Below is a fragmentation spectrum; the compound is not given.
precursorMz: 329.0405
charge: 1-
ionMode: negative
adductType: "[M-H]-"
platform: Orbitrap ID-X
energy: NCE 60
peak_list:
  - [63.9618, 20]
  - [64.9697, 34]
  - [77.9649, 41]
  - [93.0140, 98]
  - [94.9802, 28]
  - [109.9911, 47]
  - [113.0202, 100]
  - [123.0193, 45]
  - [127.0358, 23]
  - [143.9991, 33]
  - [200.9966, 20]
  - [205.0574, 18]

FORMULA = C13H12F2N2O4S
SMILES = COC(=O)C1=CN(Cc2cc(F)cc(F)c2)S(=O)(=O)N=C1C
